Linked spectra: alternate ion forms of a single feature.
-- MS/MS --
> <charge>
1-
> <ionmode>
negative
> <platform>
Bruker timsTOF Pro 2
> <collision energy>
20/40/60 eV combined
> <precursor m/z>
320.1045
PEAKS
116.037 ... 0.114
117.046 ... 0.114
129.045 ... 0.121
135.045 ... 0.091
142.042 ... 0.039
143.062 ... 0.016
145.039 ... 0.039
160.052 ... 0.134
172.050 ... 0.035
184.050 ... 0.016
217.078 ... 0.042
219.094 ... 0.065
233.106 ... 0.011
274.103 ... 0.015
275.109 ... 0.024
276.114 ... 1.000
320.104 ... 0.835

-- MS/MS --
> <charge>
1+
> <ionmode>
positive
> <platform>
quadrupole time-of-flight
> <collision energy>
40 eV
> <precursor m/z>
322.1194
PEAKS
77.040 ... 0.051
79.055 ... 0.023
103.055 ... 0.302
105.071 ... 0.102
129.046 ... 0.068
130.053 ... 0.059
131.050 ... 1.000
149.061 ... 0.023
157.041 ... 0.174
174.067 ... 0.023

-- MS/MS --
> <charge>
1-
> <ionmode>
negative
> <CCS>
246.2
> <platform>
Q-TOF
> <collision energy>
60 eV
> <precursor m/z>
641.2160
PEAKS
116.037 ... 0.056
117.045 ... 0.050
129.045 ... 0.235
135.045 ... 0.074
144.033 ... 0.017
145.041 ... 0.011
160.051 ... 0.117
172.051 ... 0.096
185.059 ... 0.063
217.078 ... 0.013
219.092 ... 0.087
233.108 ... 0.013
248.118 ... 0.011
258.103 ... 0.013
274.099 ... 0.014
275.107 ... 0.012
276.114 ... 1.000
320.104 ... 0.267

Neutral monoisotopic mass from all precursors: 321.1118 from 320.1045 as [M-H]-, 321.1121 from 322.1194 as [M+H]+, 321.1116 from 641.2160 as [2M-H]-.
What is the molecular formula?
C18H15N3O3
Main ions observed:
from the [M+H]+ precursor, 157.041 C9H5N2O+; 131.050 C9H7O+; 129.046 C8H5N2+; 105.071 C8H9+; 103.055 C8H7+
Structure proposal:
O=C(O)c1ccc(CCNC(=O)c2ccc3nccnc3c2)cc1
